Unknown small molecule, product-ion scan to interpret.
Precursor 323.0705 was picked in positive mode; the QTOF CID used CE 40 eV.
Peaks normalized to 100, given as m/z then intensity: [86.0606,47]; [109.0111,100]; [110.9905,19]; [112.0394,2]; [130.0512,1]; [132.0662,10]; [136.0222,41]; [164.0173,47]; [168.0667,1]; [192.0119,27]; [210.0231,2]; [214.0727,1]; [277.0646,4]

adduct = [M+H]+
formula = C14H14N2O5S
name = 4-{2-[2-(thiophen-2-yl)-1,3-oxazol-4-yl]acetyl}morpholine-3-carboxylic acid
smiles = O=C(O)C1COCCN1C(=O)Cc1coc(-c2cccs2)n1
